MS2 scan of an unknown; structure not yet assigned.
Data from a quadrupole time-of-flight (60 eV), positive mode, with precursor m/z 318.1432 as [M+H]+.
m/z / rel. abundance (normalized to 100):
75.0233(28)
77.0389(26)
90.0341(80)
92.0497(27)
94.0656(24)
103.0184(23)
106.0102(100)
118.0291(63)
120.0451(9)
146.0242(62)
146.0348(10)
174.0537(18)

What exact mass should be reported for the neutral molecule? 317.1351. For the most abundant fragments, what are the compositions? 146.0242 C8H4NO2+, 118.0291 C7H4NO+, 106.0102 C3H2F2NO+, 90.0341 C6H4N+, 75.0233 C6H3+. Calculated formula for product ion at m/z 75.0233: C6H3+. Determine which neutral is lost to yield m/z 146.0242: C6H15F3N2. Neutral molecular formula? C14H18F3N3O2. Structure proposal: c1ccc(NC(N)=O)cc1C(=O)N(CC(C)C)CC(F)(F)F.
